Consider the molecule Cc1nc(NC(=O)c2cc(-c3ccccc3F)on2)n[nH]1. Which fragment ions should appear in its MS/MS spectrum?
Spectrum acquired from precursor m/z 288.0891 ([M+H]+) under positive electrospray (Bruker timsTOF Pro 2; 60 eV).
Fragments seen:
m/z 69.009 [7]; 74.016 [3]; 75.024 [8]; 82.041 [23]; 83.028 [10]; 84.020 [5]; 95.030 [43] C6H4F+; 99.024 [2]; 107.030 [49]; 108.028 [10]; 109.045 [5] C7H6F+; 123.025 [55]; 125.046 [100]; 126.034 [4] C9H4N+; 132.037 [7]; 134.041 [41] C8H5FN+; 145.033 [4] C9H4FN+.
